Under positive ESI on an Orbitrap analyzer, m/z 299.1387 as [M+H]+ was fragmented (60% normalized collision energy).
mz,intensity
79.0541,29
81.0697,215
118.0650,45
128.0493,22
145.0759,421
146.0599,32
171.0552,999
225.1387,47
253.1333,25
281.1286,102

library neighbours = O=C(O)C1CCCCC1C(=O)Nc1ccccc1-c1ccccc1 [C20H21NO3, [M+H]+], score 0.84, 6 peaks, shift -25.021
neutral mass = 298.1317
candidate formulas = C15H20F2N2S (-0.3 ppm), C17H18N2O3 (-1.1 ppm), C12H19ClN6O (+1.8 ppm), C12H18F4N2O2 (+3.3 ppm), C17H21ClF2 (+4.8 ppm); 18 CHNOPSFCl formulas within 5 ppm
formula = C17H18N2O3
precursor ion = C17H19N2O3+
fragments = 171.0552 C10H7N2O+; 145.0759 C9H9N2+; 81.0697 C6H9+
groups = carboxylic acid; amide; benzene ring; pyridine
smiles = c12ccccc1ncc(NC(=O)C1CCCCC1C(=O)O)c2
